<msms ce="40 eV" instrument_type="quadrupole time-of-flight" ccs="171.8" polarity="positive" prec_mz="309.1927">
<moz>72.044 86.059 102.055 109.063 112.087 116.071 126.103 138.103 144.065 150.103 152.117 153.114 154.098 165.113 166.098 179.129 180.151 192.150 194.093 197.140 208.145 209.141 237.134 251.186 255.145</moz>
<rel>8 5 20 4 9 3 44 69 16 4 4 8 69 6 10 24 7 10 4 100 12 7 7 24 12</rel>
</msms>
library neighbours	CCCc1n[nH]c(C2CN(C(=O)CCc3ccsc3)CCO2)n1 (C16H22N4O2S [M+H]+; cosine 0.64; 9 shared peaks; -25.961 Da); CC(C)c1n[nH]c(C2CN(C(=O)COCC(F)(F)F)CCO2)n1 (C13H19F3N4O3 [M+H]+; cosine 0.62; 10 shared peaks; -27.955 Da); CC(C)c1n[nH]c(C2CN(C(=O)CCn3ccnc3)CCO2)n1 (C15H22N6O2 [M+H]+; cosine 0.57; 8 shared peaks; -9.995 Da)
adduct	[M+H]+
candidate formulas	C15H24N4O3 (+1.9 ppm), C15H24F4N2 (-6.9 ppm), C13H23F3N4O (+9.8 ppm), C10H22F2N8O (-9.9 ppm); 15 CHNOPSFCl formulas within 10 ppm
formula	C15H24N4O3
fragments	251.186 C13H23N4O+; 197.140 C9H17N4O+; 179.129 C9H15N4+; 154.098 C7H12N3O+; 144.065 C6H10NO3+; 138.103 C7H12N3+; 126.103 C6H12N3+; 102.055 C4H8NO2+
rdbe	6
smiles	CCCc1n[nH]c(C2CN(C(=O)COCC3CC3)CCO2)n1
